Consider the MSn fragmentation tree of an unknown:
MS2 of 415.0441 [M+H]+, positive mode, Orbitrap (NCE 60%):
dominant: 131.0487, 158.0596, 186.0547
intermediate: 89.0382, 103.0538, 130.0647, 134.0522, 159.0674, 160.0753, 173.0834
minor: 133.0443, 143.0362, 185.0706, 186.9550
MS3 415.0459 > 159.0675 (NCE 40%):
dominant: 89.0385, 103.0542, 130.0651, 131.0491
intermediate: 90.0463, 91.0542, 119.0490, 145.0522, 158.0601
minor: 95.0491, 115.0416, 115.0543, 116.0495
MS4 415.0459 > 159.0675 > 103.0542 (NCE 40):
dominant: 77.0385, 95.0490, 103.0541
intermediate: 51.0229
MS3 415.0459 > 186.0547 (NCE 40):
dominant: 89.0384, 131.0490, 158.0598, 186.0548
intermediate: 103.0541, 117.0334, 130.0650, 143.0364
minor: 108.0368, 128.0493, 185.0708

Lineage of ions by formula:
C20H17BrFN2O2+ -(C10H8BrFNO)-> C10H9NO+ -(C2H2NO)-> C8H7+
C20H17BrFN2O2+ -(C9H9BrFN)-> C11H8NO2+
{"formula": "C20H16BrFN2O2", "smiles": "Cn1cc(C(=O)NC2CC2c2ccc(Br)c(F)c2)c2ccccc2c1=O"}
